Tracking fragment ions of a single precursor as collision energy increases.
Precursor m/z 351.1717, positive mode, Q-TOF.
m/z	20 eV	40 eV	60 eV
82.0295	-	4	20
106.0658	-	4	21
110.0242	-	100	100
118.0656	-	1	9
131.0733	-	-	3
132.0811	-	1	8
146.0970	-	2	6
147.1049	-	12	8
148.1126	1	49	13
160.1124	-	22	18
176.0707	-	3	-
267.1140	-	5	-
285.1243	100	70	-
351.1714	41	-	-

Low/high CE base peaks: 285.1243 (C16H17N2O3+) / 110.0242 (C5H4NO2+).
ADDUCT: [M+H-H2O]+
FORMULA: C21H24N2O4
NAME: 3-{4-[4-(morpholin-4-yl)benzoyl]morpholin-2-yl}phenol
SMILES: O=C(c1ccc(N2CCOCC2)cc1)N1CCOC(c2cccc(O)c2)C1
